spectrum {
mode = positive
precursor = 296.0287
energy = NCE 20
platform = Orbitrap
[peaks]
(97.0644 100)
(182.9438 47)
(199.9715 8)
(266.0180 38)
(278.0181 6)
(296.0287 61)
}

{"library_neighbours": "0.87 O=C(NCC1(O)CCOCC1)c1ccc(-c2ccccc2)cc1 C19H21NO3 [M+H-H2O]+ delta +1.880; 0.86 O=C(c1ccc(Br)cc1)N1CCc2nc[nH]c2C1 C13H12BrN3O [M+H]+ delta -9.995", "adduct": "[M+H-H2O]+", "formula": "C13H16BrNO3", "precursor_ion": "C13H15BrNO2+", "fragments": "278.0181 C13H13BrNO+; 266.0180 C12H13BrNO+; 199.9715 C7H7BrNO+; 182.9438 C7H4BrO+; 97.0644 C6H9O+", "smiles": "c1c(Br)cccc1C(=O)NCC1(O)CCOCC1"}
